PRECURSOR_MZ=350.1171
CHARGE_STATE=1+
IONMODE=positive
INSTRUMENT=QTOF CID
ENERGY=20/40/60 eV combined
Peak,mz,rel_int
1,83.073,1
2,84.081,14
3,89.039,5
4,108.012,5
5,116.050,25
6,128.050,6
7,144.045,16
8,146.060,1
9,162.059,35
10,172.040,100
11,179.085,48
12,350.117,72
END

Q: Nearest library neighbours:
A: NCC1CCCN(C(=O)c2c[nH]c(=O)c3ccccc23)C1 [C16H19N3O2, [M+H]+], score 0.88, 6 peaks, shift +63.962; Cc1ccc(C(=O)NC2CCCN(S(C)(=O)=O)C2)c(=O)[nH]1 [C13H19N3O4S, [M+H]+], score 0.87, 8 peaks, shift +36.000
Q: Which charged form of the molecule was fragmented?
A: [M+H]+
Q: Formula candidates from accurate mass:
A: C16H19N3O4S (+0.6 ppm), C12H22ClF2NO6 (-1.6 ppm), C11H26Cl2N3O3P (+2.7 ppm), C13H20FN3O5S (-2.7 ppm), C12H15N9O2S (+8.3 ppm); 83 CHNOPSFCl formulas within 10 ppm
Q: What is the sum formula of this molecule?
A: C16H19N3O4S
Q: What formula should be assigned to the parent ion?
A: C16H20N3O4S+
Q: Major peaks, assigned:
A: 172.040 C10H6NO2+; 162.059 C6H12NO2S+; 144.045 C9H6NO+; 128.050 C9H6N+; 116.050 C8H6N+; 108.012 C2H6NO2S+; 84.081 C5H10N+
Q: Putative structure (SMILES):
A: CS(=O)(=O)N1CCCC1CNC(=O)c1c[nH]c2ccccc2c1=O
